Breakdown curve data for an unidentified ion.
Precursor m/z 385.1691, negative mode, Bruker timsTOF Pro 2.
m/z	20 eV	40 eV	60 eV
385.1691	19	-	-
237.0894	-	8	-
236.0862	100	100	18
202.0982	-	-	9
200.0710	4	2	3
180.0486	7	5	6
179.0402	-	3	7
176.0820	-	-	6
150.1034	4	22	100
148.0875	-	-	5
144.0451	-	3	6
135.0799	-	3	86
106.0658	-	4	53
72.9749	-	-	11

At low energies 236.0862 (C11H14N3OS-) dominates the spectrum; 150.1034 (C8H12N3-) does so at high energies.
1. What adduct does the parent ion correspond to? [M-H]-
2. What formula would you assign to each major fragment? 236.0862 C11H14N3OS-, 150.1034 C8H12N3-, 106.0658 C7H8N-, 72.9749 C2HOS-
3. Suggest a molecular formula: C20H26N4O2S
4. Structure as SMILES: Cc1ccc(NC(=O)CSC(C)C(=O)Nc2c3c(nn2C)CCCC3)cc1
